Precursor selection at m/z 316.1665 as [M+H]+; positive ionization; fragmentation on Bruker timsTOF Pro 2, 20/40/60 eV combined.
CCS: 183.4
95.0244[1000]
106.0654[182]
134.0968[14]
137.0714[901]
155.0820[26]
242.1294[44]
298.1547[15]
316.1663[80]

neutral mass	315.1583
candidate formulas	C8H23FN7O3P (+2.6 ppm), C17H21N3O3 (+3.0 ppm), C12H27F2N3S2 (-7.1 ppm), C10H18FN9O2 (+7.9 ppm); 34 CHNOPSFCl formulas within 10 ppm
formula	C17H21N3O3
fragments	137.0714 C7H9N2O+, 106.0654 C7H8N+, 95.0244 C4H3N2O+
rdbe	9
smiles	CC(Cc1ccc(NC(=O)c2ccn(C(C)C)n2)cc1)C(=O)O
name	2-methyl-3-{4-[1-(propan-2-yl)-1H-pyrazole-3-amido]phenyl}propanoic acid
